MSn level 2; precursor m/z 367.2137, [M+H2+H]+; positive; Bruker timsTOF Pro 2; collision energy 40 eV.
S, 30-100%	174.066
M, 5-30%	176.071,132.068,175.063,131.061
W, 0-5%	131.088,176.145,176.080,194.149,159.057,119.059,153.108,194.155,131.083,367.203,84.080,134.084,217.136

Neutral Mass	364.1899
Formula	C21H24N4O2
Fragments	174.066 C9H8N3O+; 132.068 C8H8N2+; 131.061 C8H7N2+
Smiles	O=C(NCc1ccn2ccnc2c1)N1CCOC(CCc2ccccc2)C1
